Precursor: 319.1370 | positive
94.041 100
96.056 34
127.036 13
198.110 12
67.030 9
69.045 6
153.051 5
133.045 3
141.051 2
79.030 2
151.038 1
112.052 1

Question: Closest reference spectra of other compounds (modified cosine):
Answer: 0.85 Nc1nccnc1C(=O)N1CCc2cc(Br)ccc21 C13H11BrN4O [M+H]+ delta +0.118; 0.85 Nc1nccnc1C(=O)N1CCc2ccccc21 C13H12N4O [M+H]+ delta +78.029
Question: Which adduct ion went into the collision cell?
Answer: [M+H]+
Question: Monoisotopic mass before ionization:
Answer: 318.1292
Question: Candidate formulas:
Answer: C16H16F2N4O (+1.6 ppm), C18H22O3S (+2.4 ppm), C9H23ClN4O6 (-2.8 ppm), C16H19FN4S (-5.4 ppm), C13H22F4O2S (+6.5 ppm); 49 CHNOPSFCl formulas within 10 ppm
Question: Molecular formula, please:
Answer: C16H16F2N4O
Question: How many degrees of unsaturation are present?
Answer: 10
Question: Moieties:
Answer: amide; benzene ring; piperidine; aryl fluoride
Question: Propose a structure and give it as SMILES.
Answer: Nc1nccnc1C(=O)N1CCC(c2ccc(F)c(F)c2)CC1
Question: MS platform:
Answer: Bruker timsTOF Pro 2
Question: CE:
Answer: 60 eV
Question: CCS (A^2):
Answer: 181.5
